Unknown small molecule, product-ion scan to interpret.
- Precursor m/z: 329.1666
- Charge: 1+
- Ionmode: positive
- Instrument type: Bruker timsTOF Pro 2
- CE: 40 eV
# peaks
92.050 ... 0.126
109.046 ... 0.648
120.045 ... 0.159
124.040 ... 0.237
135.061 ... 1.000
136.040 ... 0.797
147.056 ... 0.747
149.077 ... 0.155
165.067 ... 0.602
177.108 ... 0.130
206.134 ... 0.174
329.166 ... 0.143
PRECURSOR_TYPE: [M+H]+
Neutral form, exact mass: 328.1587
Precursor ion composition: C19H22FN2O2+
Which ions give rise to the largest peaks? 165.067 C8H9N2O2+, 136.040 C7H6NO2+, 135.061 C9H8F+, 124.040 C6H6NO2+, 109.046 C7H6F+
Composition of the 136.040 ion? C7H6NO2+
Which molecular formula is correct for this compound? C19H21FN2O2
What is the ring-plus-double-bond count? 10
Functional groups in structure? carboxylic acid, tertiary amine, benzene ring, pyridine, pyrrolidine, aryl fluoride
Structure, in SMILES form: CC1(C)C(c2cccc(F)c2)CCN1Cc1ncccc1C(=O)O
